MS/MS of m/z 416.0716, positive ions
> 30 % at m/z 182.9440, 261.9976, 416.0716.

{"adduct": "[M+H]+", "formula": "C18H18BrN5O2", "groups": "amide; benzene ring; pyrazole; pyrimidine; aryl bromide", "smiles": "C(C)Cc1cc(=O)nc(-n2nc(C)cc2NC(=O)c2ccccc2Br)[nH]1", "instrument": "Orbitrap ID-X", "collision_energy": "NCE 20"}
